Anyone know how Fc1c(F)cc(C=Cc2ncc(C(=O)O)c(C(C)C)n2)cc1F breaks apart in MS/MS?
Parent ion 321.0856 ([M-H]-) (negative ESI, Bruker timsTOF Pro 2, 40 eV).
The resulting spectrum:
intense, 30-100%: 249.0645 [C13H8F3N2-] | moderate, 5-30%: 111.0057 [C6HF2-]	131.0120 [C6H2F3-]	157.0268 [C8H4F3-]	182.0214	234.0401	277.0984 [C15H12F3N2-] | faint, 0-5%: 209.0525
CCS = 180.1
